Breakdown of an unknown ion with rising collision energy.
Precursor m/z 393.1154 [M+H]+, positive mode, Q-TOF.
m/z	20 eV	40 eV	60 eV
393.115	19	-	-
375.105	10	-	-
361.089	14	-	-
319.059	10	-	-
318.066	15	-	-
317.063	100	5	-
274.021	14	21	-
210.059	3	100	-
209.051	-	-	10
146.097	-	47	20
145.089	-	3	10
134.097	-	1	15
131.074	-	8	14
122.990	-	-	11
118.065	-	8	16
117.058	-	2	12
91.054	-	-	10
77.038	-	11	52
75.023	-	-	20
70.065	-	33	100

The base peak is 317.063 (C12H17N2O4S2+) when the collision energy is low and 70.065 (C4H8N+) when it is high.
FRAGMENTS	361.089 C14H21N2O5S2+, 317.063 C12H17N2O4S2+, 274.021 C10H12NO4S2+, 210.059 C10H12NO2S+, 122.990 C6H3OS+, 77.038 C6H5+, 75.023 C6H3+, 70.065 C4H8N+
FORMULA	C15H24N2O6S2
NAME	N-(2-hydroxy-3-methoxypropyl)-N-methyl-4-(pyrrolidine-1-sulfonyl)benzene-1-sulfonamide
SMILES	COCC(O)CN(C)S(=O)(=O)c1ccc(S(=O)(=O)N2CCCC2)cc1
